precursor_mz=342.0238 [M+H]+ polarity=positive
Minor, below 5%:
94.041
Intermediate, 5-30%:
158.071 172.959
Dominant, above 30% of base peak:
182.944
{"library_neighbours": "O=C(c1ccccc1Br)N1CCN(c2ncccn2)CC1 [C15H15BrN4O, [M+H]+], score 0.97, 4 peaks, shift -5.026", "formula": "C16H12BrN3O", "fragments": "182.944 C7H4BrO+; 158.071 C9H8N3+", "smiles": "O=C(Nc1ccc(-c2ccn[nH]2)cc1)c1ccc(Br)cc1", "instrument": "Orbitrap ID-X", "collision_energy": "NCE 60"}
